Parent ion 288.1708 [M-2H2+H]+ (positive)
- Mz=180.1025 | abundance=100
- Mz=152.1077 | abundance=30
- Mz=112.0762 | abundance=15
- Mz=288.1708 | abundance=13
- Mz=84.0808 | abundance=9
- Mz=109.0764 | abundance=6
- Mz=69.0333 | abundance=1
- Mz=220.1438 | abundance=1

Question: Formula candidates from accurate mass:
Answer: C16H25N3O2 (+0.5 ppm), C9H25N9S (-1.9 ppm), C14H24F3N3 (+8.9 ppm), C12H21N9 (+9.7 ppm); 9 CHNOPSFCl formulas within 10 ppm
Question: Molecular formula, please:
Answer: C16H25N3O2
Question: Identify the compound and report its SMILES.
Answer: O=C(NC(C1CC1)C(CO)C1CC1)c1ccn(C(C)C)n1
Question: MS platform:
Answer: Bruker timsTOF Pro 2
Question: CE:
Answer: 20 eV
Question: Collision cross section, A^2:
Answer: 160.3
